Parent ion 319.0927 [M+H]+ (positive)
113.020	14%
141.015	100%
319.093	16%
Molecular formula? C13H16F2N2O3S. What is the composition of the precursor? C13H17F2N2O3S+. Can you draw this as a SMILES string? CCS(=O)(=O)N1CCN(C(=O)c2c(F)cccc2F)CC1. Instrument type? Bruker timsTOF Pro 2. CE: 20/40/60 eV combined. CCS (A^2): 165.4.
